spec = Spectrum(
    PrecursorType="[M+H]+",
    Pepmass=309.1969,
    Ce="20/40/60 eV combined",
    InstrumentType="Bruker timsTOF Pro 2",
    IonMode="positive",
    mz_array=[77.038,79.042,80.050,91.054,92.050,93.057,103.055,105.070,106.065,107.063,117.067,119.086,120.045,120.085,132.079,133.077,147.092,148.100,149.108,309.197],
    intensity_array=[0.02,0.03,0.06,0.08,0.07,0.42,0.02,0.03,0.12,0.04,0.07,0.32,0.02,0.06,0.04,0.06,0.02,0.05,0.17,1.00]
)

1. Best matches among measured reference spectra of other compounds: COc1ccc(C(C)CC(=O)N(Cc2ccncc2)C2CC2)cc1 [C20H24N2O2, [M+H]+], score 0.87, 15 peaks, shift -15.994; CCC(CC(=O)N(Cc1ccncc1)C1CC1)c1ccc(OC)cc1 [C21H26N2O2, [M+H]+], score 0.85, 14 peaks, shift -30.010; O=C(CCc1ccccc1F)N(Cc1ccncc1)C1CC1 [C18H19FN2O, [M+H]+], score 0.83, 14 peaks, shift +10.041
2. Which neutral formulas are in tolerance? C20H24N2O (+2.5 ppm), C10H22F2N8O (+3.8 ppm), C14H26F2N2O3 (-5.0 ppm), C15H30FO3P (-6.6 ppm), C14H29ClN2O3 (+9.6 ppm); 16 CHNOPSFCl formulas within 10 ppm
3. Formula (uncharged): C20H24N2O
4. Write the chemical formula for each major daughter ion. 149.108 C9H13N2+, 119.086 C9H11+, 93.057 C6H7N+
5. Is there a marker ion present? 91.054 = benzyl/tropylium
6. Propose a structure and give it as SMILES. Cc1ccccc1C(C)CC(=O)N(Cc1ccncc1)C1CC1
